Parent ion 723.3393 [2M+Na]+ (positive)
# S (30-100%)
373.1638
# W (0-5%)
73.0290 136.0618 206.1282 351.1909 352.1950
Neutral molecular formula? C20H22N4O2
Which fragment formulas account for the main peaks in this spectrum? 373.1638 C20H22N4NaO2+
Moieties: amide; tertiary amine; benzene ring; pyridine; piperazine; furan
Deduced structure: Cc1cccc2cc(C(=O)Nc3ccc(N4CCN(C)CC4)cn3)oc12
Instrument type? Bruker timsTOF Pro 2
Collision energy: 60 eV
CCS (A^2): 281.9
